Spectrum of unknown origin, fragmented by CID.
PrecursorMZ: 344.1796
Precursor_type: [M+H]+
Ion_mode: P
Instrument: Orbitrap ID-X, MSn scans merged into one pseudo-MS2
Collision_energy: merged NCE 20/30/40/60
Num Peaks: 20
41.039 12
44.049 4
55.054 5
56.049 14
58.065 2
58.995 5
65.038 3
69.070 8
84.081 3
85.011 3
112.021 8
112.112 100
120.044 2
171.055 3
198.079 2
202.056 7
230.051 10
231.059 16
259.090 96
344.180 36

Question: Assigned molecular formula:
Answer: C19H25N3OS
Question: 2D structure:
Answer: CCOc1ccc(-c2ccc(SCCN3CCCCC3)nn2)cc1
